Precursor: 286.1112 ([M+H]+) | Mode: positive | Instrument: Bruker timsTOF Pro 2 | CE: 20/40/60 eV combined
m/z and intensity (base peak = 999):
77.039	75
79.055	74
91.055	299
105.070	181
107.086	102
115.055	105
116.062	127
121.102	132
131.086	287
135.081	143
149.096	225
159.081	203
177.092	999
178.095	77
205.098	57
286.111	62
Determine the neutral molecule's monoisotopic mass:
285.1035
Major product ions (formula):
177.092 C11H13O2+; 159.081 C11H11O+; 149.096 C10H13O+; 135.081 C9H11O+; 131.086 C10H11+; 121.102 C9H13+; 116.062 C9H8+; 91.055 C7H7+
Give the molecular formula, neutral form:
C13H19NO4S
Compute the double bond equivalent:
5
Proposed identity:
2-[3-(dimethylsulfamoyl)-2,4,6-trimethylphenyl]acetic acid
Canonical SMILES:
Cc1cc(C)c(S(=O)(=O)N(C)C)c(C)c1CC(=O)O
